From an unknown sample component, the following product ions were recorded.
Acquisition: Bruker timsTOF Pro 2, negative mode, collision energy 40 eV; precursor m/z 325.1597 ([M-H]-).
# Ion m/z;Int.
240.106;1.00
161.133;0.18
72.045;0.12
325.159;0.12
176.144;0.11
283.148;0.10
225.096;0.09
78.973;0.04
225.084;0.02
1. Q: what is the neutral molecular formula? C16H26N2O3S
2. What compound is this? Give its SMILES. CNC(=O)CCNS(=O)(=O)c1c(C)cc(C(C)(C)C)cc1C
